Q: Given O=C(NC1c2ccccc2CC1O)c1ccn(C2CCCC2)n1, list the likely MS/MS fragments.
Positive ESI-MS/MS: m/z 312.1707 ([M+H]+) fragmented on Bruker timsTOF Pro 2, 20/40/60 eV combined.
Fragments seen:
strong (>30%): 95.0250 [C4H3N2O+] 133.0657 [C9H9O+] 163.0877 [C9H11N2O+] 180.1138 [C9H14N3O+]
medium (5-30%): 105.0709 [C8H9+]
weak (<5%): 77.0398 [C6H5+] 79.0555 [C6H7+] 91.0555 [C7H7+] 103.0553 [C8H7+] 115.0553 [C9H7+]
CCS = 178.8
